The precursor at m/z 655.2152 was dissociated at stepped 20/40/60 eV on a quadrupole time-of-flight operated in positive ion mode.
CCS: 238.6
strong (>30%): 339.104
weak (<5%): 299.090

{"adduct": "[2M+Na]+", "formula": "C16H14F2N4O", "name": "N-{[1-(difluoromethyl)-1H-imidazol-2-yl]methyl}-N-methylquinoline-2-carboxamide", "smiles": "CN(Cc1nccn1C(F)F)C(=O)c1ccc2ccccc2n1"}
